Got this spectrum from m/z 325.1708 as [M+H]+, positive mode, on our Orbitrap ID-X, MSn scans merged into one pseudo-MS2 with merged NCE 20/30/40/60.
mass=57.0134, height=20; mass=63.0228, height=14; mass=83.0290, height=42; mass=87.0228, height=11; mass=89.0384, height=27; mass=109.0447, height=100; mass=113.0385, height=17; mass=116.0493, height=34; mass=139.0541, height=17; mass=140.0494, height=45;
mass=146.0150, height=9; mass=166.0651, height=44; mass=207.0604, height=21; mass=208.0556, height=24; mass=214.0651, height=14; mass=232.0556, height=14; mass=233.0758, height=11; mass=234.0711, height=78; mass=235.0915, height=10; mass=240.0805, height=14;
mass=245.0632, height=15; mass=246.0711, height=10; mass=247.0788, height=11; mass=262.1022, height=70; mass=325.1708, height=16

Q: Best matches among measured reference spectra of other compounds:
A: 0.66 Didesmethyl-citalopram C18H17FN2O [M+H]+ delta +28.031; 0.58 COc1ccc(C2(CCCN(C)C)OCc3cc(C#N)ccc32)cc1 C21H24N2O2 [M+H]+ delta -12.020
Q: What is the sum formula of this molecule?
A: C20H21FN2O
Q: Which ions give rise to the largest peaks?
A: 262.1022 C18H13FN+, 234.0711 C16H9FN+, 166.0651 C12H8N+, 140.0494 C10H6N+, 109.0447 C7H6F+
Q: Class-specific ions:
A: 109.0447 = fluorobenzyl
Q: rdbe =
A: 11
Q: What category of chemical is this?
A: Benzenoids > Benzene and substituted derivatives > Phenylbutylamines
Q: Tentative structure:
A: CN(C)CCCC1(c2ccc(F)cc2)OCc2cc(C#N)ccc21
Q: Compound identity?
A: Escitalopram
